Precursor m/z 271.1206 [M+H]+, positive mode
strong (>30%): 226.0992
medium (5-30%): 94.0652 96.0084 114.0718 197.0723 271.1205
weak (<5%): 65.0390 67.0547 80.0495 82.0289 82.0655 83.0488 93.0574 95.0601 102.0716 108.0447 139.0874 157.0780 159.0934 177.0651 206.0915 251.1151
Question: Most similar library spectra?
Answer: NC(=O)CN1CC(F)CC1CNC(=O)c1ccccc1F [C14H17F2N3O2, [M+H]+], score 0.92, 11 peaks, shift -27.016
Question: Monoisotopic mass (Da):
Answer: 270.1128
Question: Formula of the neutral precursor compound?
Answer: C11H15FN4O3
Question: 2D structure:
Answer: NC(=O)CN1CC(F)CC1CNC(=O)c1ccon1
Question: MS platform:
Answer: Bruker timsTOF Pro 2
Question: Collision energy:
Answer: 20/40/60 eV combined
Question: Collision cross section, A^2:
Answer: 155.5
